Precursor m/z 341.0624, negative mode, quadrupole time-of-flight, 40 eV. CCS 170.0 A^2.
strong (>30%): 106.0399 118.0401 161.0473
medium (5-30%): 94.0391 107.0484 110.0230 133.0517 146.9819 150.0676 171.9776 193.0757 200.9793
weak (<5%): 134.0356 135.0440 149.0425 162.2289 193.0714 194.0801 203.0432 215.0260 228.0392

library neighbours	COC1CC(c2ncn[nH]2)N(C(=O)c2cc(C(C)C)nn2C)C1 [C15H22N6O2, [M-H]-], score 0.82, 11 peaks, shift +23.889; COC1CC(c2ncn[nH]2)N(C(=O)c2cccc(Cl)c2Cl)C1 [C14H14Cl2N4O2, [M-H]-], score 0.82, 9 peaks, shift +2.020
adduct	[M-H]-
neutral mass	342.0695
candidate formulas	C14H13ClF2N4O2 (+0.5 ppm), C17H14F4OS (-1.4 ppm), C7H15F5N6S2 (-6.7 ppm), C9H15F5N2O4S (+7.0 ppm), C9H19ClF3N2O4P (-7.7 ppm); 112 CHNOPSFCl formulas within 10 ppm
formula	C14H13ClF2N4O2
precursor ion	C14H12ClF2N4O2-
smiles	COC1CC(c2ncn[nH]2)N(C(=O)c2cc(F)c(F)cc2Cl)C1
name	5-[(2S,4R)-1-(2-chloro-4,5-difluorobenzoyl)-4-methoxypyrrolidin-2-yl]-1H-1,2,4-triazole
